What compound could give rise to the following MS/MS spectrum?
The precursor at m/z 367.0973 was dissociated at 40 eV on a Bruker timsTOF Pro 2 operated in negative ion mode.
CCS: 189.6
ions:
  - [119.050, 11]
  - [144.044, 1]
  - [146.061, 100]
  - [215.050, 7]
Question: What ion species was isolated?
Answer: [M+HCOO]-
Question: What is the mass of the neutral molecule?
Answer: 322.0987
Question: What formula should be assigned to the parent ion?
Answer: C16H19N2O6S-
Question: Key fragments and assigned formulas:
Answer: 146.061 C9H8NO-, 119.050 C8H7O-
Question: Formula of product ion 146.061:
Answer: C9H8NO-
Question: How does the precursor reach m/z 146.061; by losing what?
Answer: C7H11NO5S
Question: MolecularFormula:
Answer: C15H18N2O4S
Question: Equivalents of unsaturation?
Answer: 8
Question: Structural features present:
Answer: sulfone; urea; benzene ring; furan
Question: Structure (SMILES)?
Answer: O=C(NCc1cc2ccccc2o1)NCC1CCS(=O)(=O)C1
Question: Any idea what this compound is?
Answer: 1-[(1-benzofuran-2-yl)methyl]-3-[(1,1-dioxo-1lambda6-thiolan-3-yl)methyl]urea
